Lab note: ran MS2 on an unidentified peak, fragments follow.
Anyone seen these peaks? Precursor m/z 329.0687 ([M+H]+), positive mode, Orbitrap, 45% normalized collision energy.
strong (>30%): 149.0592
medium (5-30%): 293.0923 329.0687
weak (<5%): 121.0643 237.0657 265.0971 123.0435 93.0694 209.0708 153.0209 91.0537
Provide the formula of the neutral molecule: C17H13ClN2O3. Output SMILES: c1cc(C(=O)Cn2c(Cl)nc3ccccc32)cc2c1OCCO2.
